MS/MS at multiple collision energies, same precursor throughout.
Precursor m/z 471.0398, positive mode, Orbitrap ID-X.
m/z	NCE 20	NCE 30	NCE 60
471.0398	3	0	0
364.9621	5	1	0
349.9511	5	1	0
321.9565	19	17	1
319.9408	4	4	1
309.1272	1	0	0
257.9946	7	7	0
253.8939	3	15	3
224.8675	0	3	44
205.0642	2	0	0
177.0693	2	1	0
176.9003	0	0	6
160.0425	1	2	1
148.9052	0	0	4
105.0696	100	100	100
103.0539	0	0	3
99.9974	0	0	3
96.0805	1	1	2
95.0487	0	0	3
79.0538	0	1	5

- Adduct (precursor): [M+H]+
- For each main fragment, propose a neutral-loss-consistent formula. 321.9565 C10H13BrNO2S2+, 253.8939 C5H5BrNO2S2+, 224.8675 C4H2BrO2S2+, 105.0696 C8H9+
- Neutral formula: C19H23BrN2O3S2
- Report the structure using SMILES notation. Cc1ccccc1CNC(=O)C1(C)CCN(S(=O)(=O)c2ccc(Br)s2)CC1
- Chemical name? 1-[(5-BROMOTHIOPHEN-2-YL)SULFONYL]-4-METHYL-N-[(2-METHYLPHENYL)METHYL]PIPERIDINE-4-CARBOXAMIDE
